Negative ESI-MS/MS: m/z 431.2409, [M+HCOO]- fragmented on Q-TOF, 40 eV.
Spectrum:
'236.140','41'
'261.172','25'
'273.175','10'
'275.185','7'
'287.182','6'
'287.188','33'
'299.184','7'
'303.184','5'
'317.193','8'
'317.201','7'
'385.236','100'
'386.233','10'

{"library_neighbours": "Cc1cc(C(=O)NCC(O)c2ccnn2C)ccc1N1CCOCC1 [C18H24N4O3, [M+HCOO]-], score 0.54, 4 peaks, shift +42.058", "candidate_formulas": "C20H30N6O2 (-0.8 ppm), C25H32F2O (+1.5 ppm), C16H36ClFN4O3 (-8.5 ppm); 43 CHNOPSFCl formulas within 10 ppm", "formula": "C20H30N6O2", "fragments": "385.236 C20H29N6O2-; 287.188 C16H23N4O-; 236.140 C12H18N3O2-", "smiles": "CC(C)C1OCCCC1Nc1ccnc(N2CCOC(Cn3cccn3)C2)n1", "name": "N-[2-(propan-2-yl)oxan-3-yl]-2-{2-[(1H-pyrazol-1-yl)methyl]morpholin-4-yl}pyrimidin-4-amine"}
